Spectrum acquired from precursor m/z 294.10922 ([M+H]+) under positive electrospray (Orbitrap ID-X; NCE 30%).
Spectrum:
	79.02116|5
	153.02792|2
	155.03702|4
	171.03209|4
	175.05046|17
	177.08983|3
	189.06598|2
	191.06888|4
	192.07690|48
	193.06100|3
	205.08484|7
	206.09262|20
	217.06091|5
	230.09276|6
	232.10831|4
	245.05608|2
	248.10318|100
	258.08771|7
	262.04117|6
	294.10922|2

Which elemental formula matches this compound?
C13H15N3O5
Proposed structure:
Cc1cc(C(=O)NCC(C)(O)C(=O)O)c2c(C)noc2n1
